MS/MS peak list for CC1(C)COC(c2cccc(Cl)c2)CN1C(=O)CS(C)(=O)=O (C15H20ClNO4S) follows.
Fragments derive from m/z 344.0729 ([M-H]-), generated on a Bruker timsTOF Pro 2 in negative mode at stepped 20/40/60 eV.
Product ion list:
77.978 4 CH2O2S-
93.002 25 C2H5O2S-
103.957 2 C2O3S-
118.980 11 C3H3O3S-
136.991 4
153.011 100 C8H6ClO-
224.084 2 C12H15ClNO-
344.073 28 C15H19ClNO4S-
